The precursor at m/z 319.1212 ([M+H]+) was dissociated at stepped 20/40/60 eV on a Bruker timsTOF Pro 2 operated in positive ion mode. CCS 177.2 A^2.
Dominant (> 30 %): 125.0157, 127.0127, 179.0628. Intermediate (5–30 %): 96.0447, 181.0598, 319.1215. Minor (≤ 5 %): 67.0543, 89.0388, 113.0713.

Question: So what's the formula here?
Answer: C17H19ClN2O2
Question: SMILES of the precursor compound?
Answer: Cc1cc(CNC(=O)C2(c3ccc(Cl)cc3)CCCC2)on1
